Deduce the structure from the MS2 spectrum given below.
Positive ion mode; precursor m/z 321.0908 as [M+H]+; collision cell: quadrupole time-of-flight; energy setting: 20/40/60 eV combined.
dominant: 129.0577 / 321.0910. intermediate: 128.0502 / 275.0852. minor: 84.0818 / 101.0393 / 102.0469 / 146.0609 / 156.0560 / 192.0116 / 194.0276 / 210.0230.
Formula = C15H16N2O4S
Smiles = O=C(O)C1CCCCN1S(=O)(=O)c1cccc2ccncc12
